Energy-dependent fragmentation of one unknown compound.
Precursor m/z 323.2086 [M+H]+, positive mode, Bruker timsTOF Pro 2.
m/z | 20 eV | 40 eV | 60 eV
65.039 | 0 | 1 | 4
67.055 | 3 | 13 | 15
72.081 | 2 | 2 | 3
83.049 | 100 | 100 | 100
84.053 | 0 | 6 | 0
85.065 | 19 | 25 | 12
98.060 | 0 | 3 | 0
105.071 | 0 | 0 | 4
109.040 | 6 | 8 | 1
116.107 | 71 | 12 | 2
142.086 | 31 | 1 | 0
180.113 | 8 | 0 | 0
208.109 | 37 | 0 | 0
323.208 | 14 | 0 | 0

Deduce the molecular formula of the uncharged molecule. C16H26N4O3
Which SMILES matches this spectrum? CC(C)C(NC(=O)N(C)C1CCOCC1)c1nc(C2CC2)no1
